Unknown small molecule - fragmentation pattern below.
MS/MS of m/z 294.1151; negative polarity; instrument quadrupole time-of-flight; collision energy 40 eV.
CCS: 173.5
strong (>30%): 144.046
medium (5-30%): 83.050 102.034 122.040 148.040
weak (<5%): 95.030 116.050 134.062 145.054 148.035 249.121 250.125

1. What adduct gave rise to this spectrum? [M-H]-
2. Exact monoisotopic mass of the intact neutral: 295.1220
3. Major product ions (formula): 148.040 C8H6NO2-, 144.046 C9H6NO-, 122.040 C7H5FN-, 102.034 C7H4N-, 83.050 C5H7O-
4. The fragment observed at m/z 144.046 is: C9H6NO-
5. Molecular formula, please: C15H18FNO4
6. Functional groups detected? carboxylic acid; amide; benzene ring; aryl fluoride
7. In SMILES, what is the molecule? O=C(O)Cc1ccc(NC(=O)COC2CCCC2)cc1F
